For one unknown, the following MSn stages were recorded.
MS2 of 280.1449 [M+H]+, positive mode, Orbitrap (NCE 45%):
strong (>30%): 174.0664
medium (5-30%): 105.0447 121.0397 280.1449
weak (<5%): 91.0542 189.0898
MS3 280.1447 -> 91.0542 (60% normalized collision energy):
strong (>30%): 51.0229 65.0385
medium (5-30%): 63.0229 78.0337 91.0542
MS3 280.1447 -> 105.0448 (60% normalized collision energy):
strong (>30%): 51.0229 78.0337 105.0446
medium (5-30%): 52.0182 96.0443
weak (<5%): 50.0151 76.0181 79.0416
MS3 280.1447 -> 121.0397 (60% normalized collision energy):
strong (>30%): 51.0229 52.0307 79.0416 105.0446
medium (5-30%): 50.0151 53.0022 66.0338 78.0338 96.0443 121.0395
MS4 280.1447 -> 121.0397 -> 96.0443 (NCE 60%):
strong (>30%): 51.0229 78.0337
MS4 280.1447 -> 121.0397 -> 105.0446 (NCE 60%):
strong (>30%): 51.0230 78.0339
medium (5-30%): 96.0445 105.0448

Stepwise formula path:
C17H18N3O+ -(C10H11N3O)-> C7H7+
C17H18N3O+ -(C11H13NO)-> C6H5N2+
C17H18N3O+ -(C11H13N)-> C6H5N2O+ -(O)-> C6H5N2+
FORMULA	C17H17N3O
SMILES	CCC(Cc1ccccc1)c1nc(-c2cccnc2)no1
